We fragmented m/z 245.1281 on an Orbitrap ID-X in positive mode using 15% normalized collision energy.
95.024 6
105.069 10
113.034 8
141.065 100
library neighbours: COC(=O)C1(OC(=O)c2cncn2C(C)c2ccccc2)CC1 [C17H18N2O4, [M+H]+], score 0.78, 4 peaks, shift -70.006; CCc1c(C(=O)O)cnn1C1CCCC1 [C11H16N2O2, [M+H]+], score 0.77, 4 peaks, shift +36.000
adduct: [M+H]+
formula: C14H16N2O2
fragments: 141.065 C6H9N2O2+, 113.034 C4H5N2O2+, 105.069 C8H9+
class: Imidazoles
smiles: CCOC(=O)c1cncn1C(C)c1ccccc1
name: Etomidate
